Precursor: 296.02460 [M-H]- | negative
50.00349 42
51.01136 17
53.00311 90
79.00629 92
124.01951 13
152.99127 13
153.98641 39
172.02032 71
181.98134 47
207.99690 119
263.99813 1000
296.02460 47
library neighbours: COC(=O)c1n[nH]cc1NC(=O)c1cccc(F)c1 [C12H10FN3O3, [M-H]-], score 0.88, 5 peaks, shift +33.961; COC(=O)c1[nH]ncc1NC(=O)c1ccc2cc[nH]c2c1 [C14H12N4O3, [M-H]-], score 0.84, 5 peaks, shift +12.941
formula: C12H9ClFN3O3
smiles: COC(=O)c1[nH]ncc1NC(=O)c1ccc(F)c(Cl)c1
instrument: Orbitrap ID-X, MSn scans merged into one pseudo-MS2
collision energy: merged NCE 20/30/40/60
